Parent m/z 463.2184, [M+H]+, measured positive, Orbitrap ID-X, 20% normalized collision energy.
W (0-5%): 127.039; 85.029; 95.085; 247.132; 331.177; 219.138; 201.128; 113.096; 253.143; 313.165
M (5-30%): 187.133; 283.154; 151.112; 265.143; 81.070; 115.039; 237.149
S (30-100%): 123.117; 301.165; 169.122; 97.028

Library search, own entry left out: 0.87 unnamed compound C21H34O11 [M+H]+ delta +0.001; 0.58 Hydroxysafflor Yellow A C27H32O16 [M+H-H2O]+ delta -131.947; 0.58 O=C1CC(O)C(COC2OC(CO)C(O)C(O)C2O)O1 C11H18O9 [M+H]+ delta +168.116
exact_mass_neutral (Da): 462.2101
Which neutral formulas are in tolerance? C18H35ClN8S2 (-0.7 ppm), C21H34O11 (+2.2 ppm), C26H36ClO3P (+4.5 ppm); 97 CHNOPSFCl formulas within 5 ppm
Chemical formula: C21H34O11
Deduce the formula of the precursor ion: C21H35O11+
